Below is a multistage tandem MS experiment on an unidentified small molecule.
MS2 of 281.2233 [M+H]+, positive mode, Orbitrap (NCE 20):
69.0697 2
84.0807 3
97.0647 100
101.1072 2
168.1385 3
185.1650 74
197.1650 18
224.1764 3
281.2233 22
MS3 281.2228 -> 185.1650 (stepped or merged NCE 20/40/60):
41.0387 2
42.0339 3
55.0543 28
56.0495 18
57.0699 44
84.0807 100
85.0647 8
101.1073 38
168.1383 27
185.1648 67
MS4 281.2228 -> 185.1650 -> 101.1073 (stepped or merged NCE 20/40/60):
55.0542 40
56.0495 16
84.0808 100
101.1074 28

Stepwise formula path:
C16H29N2O2+ -(C6H8O)-> C10H21N2O+ -(C5H8O)-> C5H13N2+
MolecularFormula: C16H28N2O2. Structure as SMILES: CC(C)CC(=O)N1CCC(NC(=O)C2CC2(C)C)CC1.
